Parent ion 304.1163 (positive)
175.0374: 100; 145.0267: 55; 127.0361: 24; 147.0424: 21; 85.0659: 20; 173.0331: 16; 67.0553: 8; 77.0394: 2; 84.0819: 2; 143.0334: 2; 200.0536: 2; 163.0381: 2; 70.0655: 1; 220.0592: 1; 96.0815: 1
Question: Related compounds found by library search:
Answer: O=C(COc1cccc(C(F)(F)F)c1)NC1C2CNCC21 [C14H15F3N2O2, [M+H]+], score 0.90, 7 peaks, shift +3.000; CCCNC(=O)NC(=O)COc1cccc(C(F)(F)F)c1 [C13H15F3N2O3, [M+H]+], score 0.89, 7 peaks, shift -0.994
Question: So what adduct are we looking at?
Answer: [M+H]+
Question: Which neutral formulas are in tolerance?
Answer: C14H16F3NO3 (+2.6 ppm), C9H17ClF3N5O (+5.4 ppm), C11H23ClFNO3S (+6.3 ppm), C17H15F2NO2 (+6.4 ppm); 42 CHNOPSFCl formulas within 10 ppm
Question: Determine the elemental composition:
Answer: C14H16F3NO3
Question: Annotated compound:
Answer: N-[(oxolan-2-yl)methyl]-2-[3-(trifluoromethyl)phenoxy]acetamide
Question: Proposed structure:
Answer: O=C(COc1cccc(C(F)(F)F)c1)NCC1CCCO1
Question: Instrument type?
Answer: Bruker timsTOF Pro 2
Question: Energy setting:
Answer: 40 eV
Question: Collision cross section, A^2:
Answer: 169.3
